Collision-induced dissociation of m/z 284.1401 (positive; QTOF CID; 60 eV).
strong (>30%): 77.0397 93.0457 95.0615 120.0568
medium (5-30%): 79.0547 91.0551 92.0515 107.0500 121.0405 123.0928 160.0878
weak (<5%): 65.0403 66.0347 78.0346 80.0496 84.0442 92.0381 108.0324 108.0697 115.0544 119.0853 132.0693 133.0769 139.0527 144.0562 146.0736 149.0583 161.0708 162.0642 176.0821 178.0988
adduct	[M+H]+
neutral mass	283.1321
fragments	121.0405 C6H5N2O+, 120.0568 C6H6N3+, 95.0615 C5H7N2+, 93.0457 C5H5N2+, 77.0397 C6H5+
formula	C16H17N3O2
groups	amide; benzene ring
smiles	Cc1ccc(C(=O)N2Cc3ccccc3OC(C)C2)nn1
